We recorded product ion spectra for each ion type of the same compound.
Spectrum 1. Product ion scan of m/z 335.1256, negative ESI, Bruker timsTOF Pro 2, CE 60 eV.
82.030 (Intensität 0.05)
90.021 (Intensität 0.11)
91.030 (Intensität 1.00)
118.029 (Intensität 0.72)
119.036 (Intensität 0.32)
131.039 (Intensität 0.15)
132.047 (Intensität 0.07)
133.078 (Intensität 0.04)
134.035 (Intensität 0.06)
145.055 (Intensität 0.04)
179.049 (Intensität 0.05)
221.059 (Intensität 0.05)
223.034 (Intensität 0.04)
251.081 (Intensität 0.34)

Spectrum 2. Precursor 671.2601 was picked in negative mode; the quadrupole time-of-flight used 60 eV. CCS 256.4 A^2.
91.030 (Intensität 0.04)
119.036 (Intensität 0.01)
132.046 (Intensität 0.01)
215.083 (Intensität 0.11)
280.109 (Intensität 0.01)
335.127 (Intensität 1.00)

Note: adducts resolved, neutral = 336.1329 from 335.1256 as [M-H]-; 336.1337 from 671.2601 as [2M-H]-.
1. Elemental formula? C17H16N6O2
2. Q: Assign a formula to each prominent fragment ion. from the [M-H]- precursor, 133.078 C8H9N2-, 132.047 C8H6NO-, 131.039 C6H3N4-, 119.036 C5H3N4-, 82.030 C4H4NO-
3. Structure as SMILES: c1cc(C)c(NC(=O)c2cnc3[nH]nnc3c2)cc1C(=O)NC1CC1
